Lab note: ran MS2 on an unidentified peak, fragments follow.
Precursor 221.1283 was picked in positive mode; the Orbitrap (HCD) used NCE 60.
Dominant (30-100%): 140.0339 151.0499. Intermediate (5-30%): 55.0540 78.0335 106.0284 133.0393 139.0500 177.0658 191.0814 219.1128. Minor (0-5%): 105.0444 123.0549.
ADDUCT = [M+H]+
FORMULA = C12H16N2O2
GROUPS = carboxylic acid, aniline nitrogen, pyridine, piperidine
SMILES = CC1CCN(c2ccc(C(=O)O)cn2)CC1
